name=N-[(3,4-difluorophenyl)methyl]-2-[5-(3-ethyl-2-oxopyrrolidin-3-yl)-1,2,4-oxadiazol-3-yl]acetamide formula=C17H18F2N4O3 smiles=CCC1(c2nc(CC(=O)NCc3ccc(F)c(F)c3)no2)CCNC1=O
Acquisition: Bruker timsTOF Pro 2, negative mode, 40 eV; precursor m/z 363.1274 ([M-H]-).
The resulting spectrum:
# > 30 %
97.0288,193.0853,224.0655 [C10H8F2N3O-],250.0438 [C11H6F2N3O2-]
# 5–30 %
123.0074,127.0360 [C7H5F2-],169.0470 [C9H7F2O-],320.1229 [C16H16F2N3O2-]
